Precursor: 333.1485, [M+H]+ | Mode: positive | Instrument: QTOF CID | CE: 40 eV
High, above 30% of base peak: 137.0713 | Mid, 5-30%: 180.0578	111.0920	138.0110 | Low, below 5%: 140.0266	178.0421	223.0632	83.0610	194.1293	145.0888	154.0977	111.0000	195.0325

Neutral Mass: 332.1404
Precursor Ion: C17H22ClN4O+
Fragments: 223.0632 C11H12ClN2O+, 180.0578 C10H11ClN+, 178.0421 C10H9ClN+, 140.0266 C7H7ClN+, 138.0110 C7H5ClN+, 137.0713 C7H9N2O+, 111.0920 C6H11N2+, 83.0610 C4H7N2+
Formula: C17H21ClN4O
Rdbe: 9
Groups: amide, aniline nitrogen, benzene ring, pyrrolidine, pyrazole, aryl chloride
Smiles: CCc1cc(C(=O)NC2CCN(c3ccc(Cl)cc3)C2)n(C)n1
Name: N-[1-(4-chlorophenyl)pyrrolidin-3-yl]-3-ethyl-1-methyl-1H-pyrazole-5-carboxamide
